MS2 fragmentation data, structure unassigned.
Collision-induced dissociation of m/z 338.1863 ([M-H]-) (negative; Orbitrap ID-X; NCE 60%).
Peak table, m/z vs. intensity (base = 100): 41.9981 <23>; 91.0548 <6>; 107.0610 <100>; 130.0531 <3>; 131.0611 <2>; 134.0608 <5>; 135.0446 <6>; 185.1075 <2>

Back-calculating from [M-H]-, 338.1863 + 1.0073 yields a neutral mass of 339.1936 Da.
Tolerance 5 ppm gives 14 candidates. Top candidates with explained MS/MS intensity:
C13H22FN9O +1.3 ppm, 96%
C10H23F2N9O2 -2.1 ppm, 91%
C20H25N3O2 -3.2 ppm, 100%
C11H27FN7O2P -3.6 ppm, 91%
C20H25N3O2 (-3.2 ppm, RDBE 10) gives the best fit to the product ions.
With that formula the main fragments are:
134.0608 C8H8NO-, loss of C12H16N2O
107.0610 C6H7N2-, loss of C14H17NO2
91.0548 C7H7-, loss of C13H17N3O2
41.9981 CNO-, loss of C19H24N2O; cyanate
The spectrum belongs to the C20H25N3O2 compound Cc1ccc(C(=O)NCCCCCC(=O)Nc2ccccc2N)cc1.
